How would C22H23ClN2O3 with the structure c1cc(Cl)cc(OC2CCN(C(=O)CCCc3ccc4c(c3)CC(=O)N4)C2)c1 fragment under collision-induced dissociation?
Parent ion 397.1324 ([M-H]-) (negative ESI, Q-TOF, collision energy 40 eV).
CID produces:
<pre>
126.996/100
127.012/15
145.055/21
269.130/6
</pre>
